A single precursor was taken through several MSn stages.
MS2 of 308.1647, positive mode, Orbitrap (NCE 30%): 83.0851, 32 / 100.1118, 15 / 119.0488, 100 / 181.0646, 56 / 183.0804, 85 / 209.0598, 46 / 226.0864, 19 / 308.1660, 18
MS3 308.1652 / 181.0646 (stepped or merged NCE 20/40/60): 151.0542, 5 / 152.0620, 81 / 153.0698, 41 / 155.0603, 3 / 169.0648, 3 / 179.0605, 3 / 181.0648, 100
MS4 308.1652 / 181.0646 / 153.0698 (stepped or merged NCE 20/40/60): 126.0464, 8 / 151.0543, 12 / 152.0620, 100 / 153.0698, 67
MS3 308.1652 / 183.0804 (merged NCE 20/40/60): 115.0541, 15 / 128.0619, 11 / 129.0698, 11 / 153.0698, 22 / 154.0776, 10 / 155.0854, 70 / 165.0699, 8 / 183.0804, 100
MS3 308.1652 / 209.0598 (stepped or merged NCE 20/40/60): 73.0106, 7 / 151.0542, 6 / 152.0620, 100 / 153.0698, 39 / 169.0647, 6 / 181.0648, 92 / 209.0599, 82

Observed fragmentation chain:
C20H22NO2+, minus C7H13NO gives C13H9O+, minus CO gives C12H9+
C20H22NO2+, minus C7H11NO gives C13H11O+
C20H22NO2+, minus C6H13N gives C14H9O2+
Ionized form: [M+H]+. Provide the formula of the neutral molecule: C20H21NO2. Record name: N-cyclohexyl-2-naphtho[2,1-b]furan-1-ylacetamide. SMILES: O=C(Cc1coc2ccc3ccccc3c12)NC1CCCCC1.
